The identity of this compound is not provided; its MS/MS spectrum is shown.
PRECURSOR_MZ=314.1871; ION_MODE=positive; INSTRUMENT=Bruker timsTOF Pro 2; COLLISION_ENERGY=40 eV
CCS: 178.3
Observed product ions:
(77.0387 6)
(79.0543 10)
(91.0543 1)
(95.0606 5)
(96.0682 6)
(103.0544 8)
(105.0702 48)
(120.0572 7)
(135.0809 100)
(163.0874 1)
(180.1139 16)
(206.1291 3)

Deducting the [M+H]+ adduct from the precursor gives 314.1871 - 1.0073 = 313.1798 Da.
Mass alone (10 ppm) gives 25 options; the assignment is C18H23N3O2, error +2.5 ppm, RDBE 9.
Fragment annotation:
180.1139 C9H14N3O+, loss of C9H10O
135.0809 C9H11O+, loss of C9H13N3O
105.0702 C8H9+, loss of C10H15N3O2
103.0544 C8H7+, loss of C10H17N3O2
79.0543 C6H7+, loss of C12H17N3O2
Structural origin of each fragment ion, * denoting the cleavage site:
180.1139 *Nc1ccc(N2CCOCC2)cn1
135.0809 *C(C)c1ccccc1OC
105.0702 *c1ccccc1C(*)C
103.0544 *c1ccccc1C(*)C
The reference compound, COc1ccccc1C(C)Nc1ccc(N2CCOCC2)cn1, has the formula C18H23N3O2.
